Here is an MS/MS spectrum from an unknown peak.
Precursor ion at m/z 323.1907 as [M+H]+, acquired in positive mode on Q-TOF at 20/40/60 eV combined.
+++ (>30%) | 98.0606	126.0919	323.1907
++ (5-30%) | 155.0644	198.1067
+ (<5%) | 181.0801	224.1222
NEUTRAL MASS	322.1827
PRECURSOR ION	C16H27N4OS+
FORMULA	C16H26N4OS
SMILES	Cc1nc(N2CCN(CCNC(=O)C3CCC3)CC2)sc1C
NAME	N-{2-[4-(4,5-dimethyl-1,3-thiazol-2-yl)piperazin-1-yl]ethyl}cyclobutanecarboxamide
